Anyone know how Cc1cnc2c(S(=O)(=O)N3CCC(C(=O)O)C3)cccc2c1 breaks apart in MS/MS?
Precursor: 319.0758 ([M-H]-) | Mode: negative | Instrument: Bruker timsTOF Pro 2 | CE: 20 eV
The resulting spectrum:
m/z 206.029: 9 [C10H8NO2S-]; 208.083: 12; 275.086: 100 [C14H15N2O2S-]; 319.078: 58 [C15H15N2O4S-].
